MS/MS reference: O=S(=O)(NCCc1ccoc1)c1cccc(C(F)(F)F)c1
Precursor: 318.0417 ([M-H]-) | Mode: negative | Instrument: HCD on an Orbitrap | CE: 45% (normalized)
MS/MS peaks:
m [5-30%] | 64.9698; 108.0450; 161.0213; 318.0413
s [above 30% of base peak] | 145.0265; 160.0374; 208.9883; 223.9992
